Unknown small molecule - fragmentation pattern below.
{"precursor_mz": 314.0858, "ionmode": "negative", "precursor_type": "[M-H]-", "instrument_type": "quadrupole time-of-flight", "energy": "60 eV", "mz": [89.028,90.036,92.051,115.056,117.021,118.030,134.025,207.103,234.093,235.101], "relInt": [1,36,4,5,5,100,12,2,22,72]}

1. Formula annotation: C17H17NO3S
2. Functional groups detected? amide, benzene ring
3. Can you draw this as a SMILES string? S(C)(=O)(=O)c1ccc(NC(=O)c2ccc3c(c2)CCC3)cc1
